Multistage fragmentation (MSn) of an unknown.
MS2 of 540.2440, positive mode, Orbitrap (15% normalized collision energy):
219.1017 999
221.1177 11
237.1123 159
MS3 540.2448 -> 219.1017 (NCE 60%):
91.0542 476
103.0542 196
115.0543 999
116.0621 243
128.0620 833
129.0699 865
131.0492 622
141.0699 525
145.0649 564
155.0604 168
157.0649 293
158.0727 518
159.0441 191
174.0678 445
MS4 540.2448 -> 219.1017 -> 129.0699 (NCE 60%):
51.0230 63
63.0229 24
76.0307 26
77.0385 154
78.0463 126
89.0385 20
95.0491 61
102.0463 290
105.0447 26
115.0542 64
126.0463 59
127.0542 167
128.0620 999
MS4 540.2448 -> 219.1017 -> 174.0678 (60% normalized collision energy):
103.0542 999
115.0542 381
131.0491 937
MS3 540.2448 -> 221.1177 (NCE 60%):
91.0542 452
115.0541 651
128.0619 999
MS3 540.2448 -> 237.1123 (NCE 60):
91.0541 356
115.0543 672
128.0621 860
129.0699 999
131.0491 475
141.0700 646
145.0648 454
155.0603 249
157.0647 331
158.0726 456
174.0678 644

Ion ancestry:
C26H38NO11+ -(C13H23NO8)-> C13H15O3+ -(C3H6O3)-> C10H9+
C26H38NO11+ -(C13H23NO8)-> C13H15O3+ -(C2H5O)-> C11H10O2+
C26H38NO11+ -(C13H21NO8)-> C13H17O3+
C26H38NO11+ -(C13H21NO7)-> C13H17O4+
Question: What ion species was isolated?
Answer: [M+NH4]+
Question: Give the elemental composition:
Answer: C26H34O11
Question: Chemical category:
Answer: Lignans, neolignans and related compounds > Lignan glycosides
Question: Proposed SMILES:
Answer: COc1cc(C2c3cc(O)c(OC)cc3CC(COC3OC(CO)C(O)C(O)C3O)C2CO)ccc1O
